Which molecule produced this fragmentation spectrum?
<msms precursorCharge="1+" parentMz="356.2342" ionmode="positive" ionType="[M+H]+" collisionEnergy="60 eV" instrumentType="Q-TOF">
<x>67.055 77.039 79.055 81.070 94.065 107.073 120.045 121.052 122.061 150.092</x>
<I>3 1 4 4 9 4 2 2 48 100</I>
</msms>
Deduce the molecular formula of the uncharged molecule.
C21H29N3O2
Proposed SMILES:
CCN1CC(CN(C)C(=O)c2cc(C)n(CC)c2C)Oc2ccccc21
